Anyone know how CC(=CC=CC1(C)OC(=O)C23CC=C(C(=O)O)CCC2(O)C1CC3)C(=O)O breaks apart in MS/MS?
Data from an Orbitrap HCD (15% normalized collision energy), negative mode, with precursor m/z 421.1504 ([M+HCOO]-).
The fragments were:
**>30%** 375.1440 [C20H23O7-]
**5-30%** 331.1542 [C19H23O5-],287.1645 [C18H23O3-],153.0549 [C8H9O3-]
**<5%** 269.1538 [C18H21O2-],154.0627 [C8H10O3-]
